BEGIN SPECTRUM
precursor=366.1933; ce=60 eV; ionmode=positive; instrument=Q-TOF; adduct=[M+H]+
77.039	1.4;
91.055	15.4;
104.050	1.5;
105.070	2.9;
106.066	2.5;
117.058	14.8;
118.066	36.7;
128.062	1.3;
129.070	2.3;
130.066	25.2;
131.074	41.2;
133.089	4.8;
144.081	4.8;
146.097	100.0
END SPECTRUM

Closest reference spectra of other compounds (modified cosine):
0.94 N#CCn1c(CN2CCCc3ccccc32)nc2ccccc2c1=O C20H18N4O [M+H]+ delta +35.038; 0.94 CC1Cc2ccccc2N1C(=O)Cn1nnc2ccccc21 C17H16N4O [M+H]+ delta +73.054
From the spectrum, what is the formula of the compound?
C20H23N5O2
Do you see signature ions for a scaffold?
91.055 = benzyl/tropylium
Deduced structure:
Cc1nc(C#N)c(N2CCN(C(=O)CN3CCCc4ccccc43)CC2)o1
